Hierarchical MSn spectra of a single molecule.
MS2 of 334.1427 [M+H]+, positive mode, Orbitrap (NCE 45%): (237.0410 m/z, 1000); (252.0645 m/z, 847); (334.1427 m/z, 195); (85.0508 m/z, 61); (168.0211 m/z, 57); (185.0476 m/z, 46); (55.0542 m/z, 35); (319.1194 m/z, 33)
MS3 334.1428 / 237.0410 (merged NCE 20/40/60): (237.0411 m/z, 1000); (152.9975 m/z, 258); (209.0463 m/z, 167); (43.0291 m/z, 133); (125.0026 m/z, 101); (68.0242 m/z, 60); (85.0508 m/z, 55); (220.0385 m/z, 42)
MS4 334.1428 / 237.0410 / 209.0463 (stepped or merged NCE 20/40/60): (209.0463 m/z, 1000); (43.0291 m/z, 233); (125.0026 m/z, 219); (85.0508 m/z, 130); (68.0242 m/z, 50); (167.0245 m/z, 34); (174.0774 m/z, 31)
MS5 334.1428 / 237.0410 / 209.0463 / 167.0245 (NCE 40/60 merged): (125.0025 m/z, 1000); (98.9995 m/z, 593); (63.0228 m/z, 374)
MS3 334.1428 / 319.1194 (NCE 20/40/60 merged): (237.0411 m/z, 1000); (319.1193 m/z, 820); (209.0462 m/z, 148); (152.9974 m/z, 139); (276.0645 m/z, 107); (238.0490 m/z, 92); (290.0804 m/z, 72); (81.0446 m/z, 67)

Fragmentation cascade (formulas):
C16H21ClN5O+, minus C7H13 gives C9H8ClN5O+, minus CO gives C8H8ClN5+, minus CH2N2 gives C7H6ClN3+
C16H21ClN5O+, minus CH3 gives C15H18ClN5O+
1. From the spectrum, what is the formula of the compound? C16H20ClN5O
2. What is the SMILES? c1(Cl)ccc(OC)c(-c2nc(N)nc(NC3CCCCC3)n2)c1
